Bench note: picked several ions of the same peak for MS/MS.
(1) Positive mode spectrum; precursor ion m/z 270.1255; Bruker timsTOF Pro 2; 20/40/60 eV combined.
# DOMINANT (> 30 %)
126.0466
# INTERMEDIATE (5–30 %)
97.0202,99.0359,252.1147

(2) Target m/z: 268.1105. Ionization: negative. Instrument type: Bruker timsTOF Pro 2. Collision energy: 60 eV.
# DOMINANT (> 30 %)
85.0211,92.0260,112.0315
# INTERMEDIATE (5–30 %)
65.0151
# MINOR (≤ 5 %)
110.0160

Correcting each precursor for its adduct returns 269.1182 from 270.1255 as [M+H]+; 269.1178 from 268.1105 as [M-H]-.
- State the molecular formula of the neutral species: C12H16FN3O3
- Assigned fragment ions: from the [M-H]- precursor, 112.0315 C4H3FN3-, 110.0160 C4HFN3-
- Report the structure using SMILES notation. O=C(O)C(CNc1ncc(F)cn1)C1CCOCC1
- What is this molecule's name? 3-[(5-fluoropyrimidin-2-yl)amino]-2-(oxan-4-yl)propanoic acid
